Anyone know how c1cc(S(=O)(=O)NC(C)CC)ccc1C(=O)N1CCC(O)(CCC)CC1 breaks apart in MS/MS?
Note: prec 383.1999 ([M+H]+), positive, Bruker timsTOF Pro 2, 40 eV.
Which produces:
+++, > 30 %: 240.0699 | ++, 5–30 %: 176.1078	184.0078	105.0345	134.0612	121.0294 | +, ≤ 5 %: 196.0073	120.0456
